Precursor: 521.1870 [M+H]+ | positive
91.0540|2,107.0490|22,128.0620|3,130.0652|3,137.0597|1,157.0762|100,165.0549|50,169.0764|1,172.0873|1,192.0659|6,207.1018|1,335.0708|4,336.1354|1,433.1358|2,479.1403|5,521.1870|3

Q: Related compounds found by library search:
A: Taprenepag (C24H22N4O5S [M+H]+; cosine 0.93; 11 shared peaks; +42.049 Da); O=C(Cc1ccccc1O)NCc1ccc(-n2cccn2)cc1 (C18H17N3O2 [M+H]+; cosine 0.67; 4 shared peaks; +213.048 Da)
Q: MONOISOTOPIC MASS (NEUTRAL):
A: 520.1780
Q: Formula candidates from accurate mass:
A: C24H26F6N2O4 (+0.1 ppm), C22H32O14 (+1.0 ppm), C27H28N4O5S (+3.2 ppm), C23H33FO10S (+3.6 ppm), C31H30ClFO4 (-3.7 ppm); 225 CHNOPSFCl formulas within 5 ppm
Q: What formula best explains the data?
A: C27H28N4O5S
Q: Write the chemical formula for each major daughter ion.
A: 479.1403 C24H23N4O5S+, 165.0549 C9H9O3+, 157.0762 C10H9N2+, 107.0490 C7H7O+
Q: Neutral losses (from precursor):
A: C3H6 (propene) to 479.1403
Q: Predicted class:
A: Organoheterocyclic compounds > Azoles > Pyrazoles
Q: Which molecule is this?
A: Taprenepag isopropyl
Q: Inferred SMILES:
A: CC(C)OC(=O)COc1cccc(CN(Cc2ccc(-n3cccn3)cc2)S(=O)(=O)c2cccnc2)c1
Q: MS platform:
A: Orbitrap ID-X
Q: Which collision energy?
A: NCE 20/30/60 merged
